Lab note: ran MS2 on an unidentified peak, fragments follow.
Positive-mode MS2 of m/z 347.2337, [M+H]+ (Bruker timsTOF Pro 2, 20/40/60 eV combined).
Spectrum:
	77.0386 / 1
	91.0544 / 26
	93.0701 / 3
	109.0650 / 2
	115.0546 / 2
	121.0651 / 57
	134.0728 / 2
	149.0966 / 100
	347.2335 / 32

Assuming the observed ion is [M+H]+, M is 347.2337 - 1.0073 = 346.2264 Da.
Accurate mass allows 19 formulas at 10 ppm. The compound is C20H30N2O3 (+2.3 ppm, 7 rings plus double bonds).
Assigned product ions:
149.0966 C10H13O+, loss of C10H18N2O2
121.0651 C8H9O+, loss of C12H22N2O2
93.0701 C7H9+, loss of C13H22N2O3
91.0544 C7H7+, loss of C13H24N2O3
The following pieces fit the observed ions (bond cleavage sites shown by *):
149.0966 *C(C)(C)c1ccccc1OC
The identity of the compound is COc1ccccc1C(C)(C)C(=O)N1CCN(C2CCCC2O)CC1, formula C20H30N2O3.
